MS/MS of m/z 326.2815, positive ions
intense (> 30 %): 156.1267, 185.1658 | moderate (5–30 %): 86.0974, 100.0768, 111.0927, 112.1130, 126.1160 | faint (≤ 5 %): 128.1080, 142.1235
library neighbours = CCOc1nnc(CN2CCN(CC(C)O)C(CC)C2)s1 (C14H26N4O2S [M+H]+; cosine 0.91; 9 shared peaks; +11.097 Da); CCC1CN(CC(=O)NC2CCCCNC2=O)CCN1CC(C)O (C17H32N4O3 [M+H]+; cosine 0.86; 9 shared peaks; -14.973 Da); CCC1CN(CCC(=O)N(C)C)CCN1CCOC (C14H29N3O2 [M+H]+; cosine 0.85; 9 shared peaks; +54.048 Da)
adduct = [M+H]+
formula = C18H35N3O2
precursor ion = C18H36N3O2+
groups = amide; alcohol; tertiary amine; piperazine
smiles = CCC1CN(CCC(=O)NC2CCCCC2)CCN1CC(C)O
instrument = Bruker timsTOF Pro 2
collision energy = 40 eV
